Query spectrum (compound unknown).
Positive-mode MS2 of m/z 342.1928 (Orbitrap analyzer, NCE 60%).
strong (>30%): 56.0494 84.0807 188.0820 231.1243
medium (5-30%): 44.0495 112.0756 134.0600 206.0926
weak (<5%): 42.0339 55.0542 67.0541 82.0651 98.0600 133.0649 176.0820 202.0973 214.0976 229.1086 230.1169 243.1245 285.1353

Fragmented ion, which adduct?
[M+H]+
Formula:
C18H23N5O2
Connectivity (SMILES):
COc1ccc(-c2nnc3n2CCN(C(=O)C2CCCNC2)C3)cc1
Name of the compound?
3-[3-(4-METHOXYPHENYL)-5H,6H,7H,8H-[1,2,4]TRIAZOLO[4,3-A]PYRAZINE-7-CARBONYL]PIPERIDINE
